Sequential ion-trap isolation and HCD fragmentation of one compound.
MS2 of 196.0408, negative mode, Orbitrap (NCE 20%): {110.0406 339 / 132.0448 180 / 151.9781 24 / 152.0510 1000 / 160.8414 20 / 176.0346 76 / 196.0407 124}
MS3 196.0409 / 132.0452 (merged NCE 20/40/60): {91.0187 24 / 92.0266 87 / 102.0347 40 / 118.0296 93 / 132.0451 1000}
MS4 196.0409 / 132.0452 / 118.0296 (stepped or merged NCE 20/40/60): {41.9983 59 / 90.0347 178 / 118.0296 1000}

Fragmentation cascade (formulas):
C9H7FNO3-, minus CHFO2 gives C8H6NO-, minus CH2 gives C7H4NO-
Which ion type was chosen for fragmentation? [M-H]-
State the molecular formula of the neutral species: C9H8FNO3
Annotated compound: 3-acetamido-4-fluorobenzoic acid
What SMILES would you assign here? CC(=O)Nc1cc(C(=O)O)ccc1F
